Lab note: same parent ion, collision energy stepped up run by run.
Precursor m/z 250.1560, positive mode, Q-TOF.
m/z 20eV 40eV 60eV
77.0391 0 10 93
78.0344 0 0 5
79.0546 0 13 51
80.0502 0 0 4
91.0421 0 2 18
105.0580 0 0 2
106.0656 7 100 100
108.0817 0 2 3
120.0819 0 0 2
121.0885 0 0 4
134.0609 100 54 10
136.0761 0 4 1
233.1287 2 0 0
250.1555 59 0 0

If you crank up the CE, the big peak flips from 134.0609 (C8H8NO+) to 106.0656 (C7H8N+).
Q: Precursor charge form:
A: [M+H]+
Q: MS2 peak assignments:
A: 134.0609 C8H8NO+; 106.0656 C7H8N+; 91.0421 C6H5N+; 77.0391 C6H5+
Q: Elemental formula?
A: C13H19N3O2
Q: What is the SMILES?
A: Cc1ccc(C(=O)N2CCOC(CN)C2)c(C)n1
